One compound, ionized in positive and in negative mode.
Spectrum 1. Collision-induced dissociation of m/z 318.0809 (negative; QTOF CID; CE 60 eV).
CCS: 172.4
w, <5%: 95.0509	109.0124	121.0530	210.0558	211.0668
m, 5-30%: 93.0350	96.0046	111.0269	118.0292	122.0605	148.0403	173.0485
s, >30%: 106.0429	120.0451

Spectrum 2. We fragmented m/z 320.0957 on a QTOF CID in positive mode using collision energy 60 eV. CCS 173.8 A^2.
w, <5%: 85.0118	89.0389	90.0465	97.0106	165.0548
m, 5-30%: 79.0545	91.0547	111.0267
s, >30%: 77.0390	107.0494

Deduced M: 319.0882 from 318.0809 as [M-H]-; 319.0884 from 320.0957 as [M+H]+.
- Assigned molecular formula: C16H17NO4S
- Which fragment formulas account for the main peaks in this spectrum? from the [M-H]- precursor, 148.0403 C8H6NO2-, 120.0451 C7H6NO-, 106.0429 C7H6O-, 96.0046 C5H4S-, 93.0350 C6H5O-
- Give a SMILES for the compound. CC(C(=O)NCc1cccc(OCC(=O)O)c1)c1cccs1
